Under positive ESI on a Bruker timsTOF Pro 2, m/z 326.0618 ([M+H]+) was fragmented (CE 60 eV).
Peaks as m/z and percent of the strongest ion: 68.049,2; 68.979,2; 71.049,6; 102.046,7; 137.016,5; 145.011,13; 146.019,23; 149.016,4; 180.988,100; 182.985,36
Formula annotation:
C15H16ClNO3S
SMILES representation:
C(OC)C1(O)CN(C(=O)Cc2csc3ccc(Cl)cc23)C1
State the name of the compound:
2-(5-chloro-1-benzothiophen-3-yl)-1-[3-hydroxy-3-(methoxymethyl)azetidin-1-yl]ethan-1-one
